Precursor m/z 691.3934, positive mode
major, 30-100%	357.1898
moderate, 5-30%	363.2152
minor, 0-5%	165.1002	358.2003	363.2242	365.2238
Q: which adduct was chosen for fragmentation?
[2M+Na]+
Neutral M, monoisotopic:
334.2005
Anyone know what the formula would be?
C17H26N4O3
Exam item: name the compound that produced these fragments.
N4-methyl-N1-{[6-(propan-2-yloxy)pyridin-3-yl]methyl}piperidine-1,4-dicarboxamide
Which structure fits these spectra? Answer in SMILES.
CNC(=O)C1CCN(C(=O)NCc2ccc(OC(C)C)nc2)CC1
Instrument:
Bruker timsTOF Pro 2
Energy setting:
40 eV
